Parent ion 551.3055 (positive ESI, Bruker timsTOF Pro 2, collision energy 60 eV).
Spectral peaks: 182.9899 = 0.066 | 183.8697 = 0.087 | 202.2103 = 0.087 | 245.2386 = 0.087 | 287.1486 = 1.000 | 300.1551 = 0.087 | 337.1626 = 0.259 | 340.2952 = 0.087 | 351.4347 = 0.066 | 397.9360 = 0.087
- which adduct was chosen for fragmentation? [2M+Na]+
- Based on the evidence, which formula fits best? C13H20N4O2
